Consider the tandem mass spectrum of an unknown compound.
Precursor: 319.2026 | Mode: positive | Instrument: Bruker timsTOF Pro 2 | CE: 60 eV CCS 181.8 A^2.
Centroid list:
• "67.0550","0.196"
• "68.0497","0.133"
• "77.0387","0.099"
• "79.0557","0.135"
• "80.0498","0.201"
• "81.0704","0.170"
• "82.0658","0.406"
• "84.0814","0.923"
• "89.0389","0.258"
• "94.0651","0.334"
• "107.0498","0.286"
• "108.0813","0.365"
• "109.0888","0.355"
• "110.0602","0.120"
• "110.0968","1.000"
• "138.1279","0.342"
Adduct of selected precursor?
[M+H]+
Empirical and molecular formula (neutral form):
C18H26N2O3
Candidate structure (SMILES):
O=C(COc1ccc(CO)cc1)NC1CCN(C2CCC2)CC1
